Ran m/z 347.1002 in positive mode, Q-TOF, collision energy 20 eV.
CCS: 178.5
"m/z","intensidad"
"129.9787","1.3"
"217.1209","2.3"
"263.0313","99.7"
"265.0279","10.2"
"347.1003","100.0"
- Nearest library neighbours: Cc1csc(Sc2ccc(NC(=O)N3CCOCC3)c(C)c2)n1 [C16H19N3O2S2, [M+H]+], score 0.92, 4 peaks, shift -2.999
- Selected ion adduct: [M+H]+
- Possible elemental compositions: C16H18N4OS2 (+2.1 ppm), C11H16FN6O4P (-7.4 ppm), C13H28ClO2PS2 (-8.0 ppm); 100 CHNOPSFCl formulas within 10 ppm
- Molecular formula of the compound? C16H18N4OS2
- Assign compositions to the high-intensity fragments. 263.0313 C12H11N2OS2+
- Exam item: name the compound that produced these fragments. 3-(2-cyanoethyl)-3-methyl-1-{2-methyl-4-[(4-methyl-1,3-thiazol-2-yl)sulfanyl]phenyl}urea
- Give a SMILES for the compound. n1c(C)csc1Sc1ccc(NC(=O)N(C)CCC#N)c(C)c1
